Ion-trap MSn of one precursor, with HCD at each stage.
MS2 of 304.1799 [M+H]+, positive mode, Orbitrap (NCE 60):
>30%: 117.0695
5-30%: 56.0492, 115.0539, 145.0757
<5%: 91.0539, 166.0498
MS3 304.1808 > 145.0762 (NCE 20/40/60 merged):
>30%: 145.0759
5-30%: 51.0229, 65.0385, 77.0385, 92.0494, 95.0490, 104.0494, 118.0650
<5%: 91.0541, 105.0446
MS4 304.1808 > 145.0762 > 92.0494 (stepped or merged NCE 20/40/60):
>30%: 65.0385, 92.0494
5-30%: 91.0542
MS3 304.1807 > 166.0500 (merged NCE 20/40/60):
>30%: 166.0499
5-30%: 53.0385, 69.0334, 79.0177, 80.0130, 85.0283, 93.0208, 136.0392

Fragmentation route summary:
C20H22N3+ -(C11H13N)-> C9H9N2+ -(C3H3N)-> C6H6N+
Q: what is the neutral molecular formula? C20H21N3
Proposed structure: Cc1nc2ccccc2n1C1CN(C2Cc3ccccc3C2)C1
